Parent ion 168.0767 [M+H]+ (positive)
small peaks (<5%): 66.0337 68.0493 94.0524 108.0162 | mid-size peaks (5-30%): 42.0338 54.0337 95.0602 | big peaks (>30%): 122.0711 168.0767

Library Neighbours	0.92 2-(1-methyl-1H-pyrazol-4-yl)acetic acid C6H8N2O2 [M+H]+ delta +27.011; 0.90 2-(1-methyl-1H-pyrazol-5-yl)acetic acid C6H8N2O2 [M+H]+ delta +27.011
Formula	C7H9N3O2
Precursor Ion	C7H10N3O2+
Fragments	122.0711 C6H8N3+, 95.0602 C5H7N2+, 42.0338 C2H4N+
Neutral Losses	CH2O2 (formic acid (or H2O + CO)) to 122.0711
Smiles	Cc1cc(NCC(=O)O)ncn1
Instrument	Orbitrap ID-X, MSn scans merged into one pseudo-MS2
Collision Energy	stepped or merged NCE 20/30/40/60
